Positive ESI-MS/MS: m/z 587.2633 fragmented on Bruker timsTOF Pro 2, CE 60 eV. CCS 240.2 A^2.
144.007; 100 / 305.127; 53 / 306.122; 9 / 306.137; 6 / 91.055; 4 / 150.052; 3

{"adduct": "[2M+Na]+", "formula": "C17H18N2O2", "fragments": "305.127 C17H18N2NaO2+; 144.007 C6H3NNaO2+; 91.055 C7H7+", "diagnostic_ions": "91.055 = benzyl/tropylium", "groups": "amide, benzene ring, pyridine, piperidine", "smiles": "O=C(c1cccnc1O)N1CCC(c2ccccc2)CC1"}
